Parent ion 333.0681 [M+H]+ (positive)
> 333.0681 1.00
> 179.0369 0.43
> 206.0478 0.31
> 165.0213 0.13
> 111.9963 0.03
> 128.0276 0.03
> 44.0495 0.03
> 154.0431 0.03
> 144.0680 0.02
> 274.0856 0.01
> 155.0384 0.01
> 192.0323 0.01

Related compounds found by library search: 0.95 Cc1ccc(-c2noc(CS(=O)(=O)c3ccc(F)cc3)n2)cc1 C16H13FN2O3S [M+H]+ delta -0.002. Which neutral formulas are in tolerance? C14H12F4N2OS (+0.5 ppm), C14H13ClN6S (-0.8 ppm), C17H14FO4P (-1.7 ppm), C15H8N8S (+4.7 ppm); 55 CHNOPSFCl formulas within 5 ppm. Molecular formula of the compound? C14H13ClN6S. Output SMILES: Clc1ccc2ncnc(N3CCN(c4cnsn4)CC3)c2c1. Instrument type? Orbitrap ID-X. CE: NCE 20/60 merged.
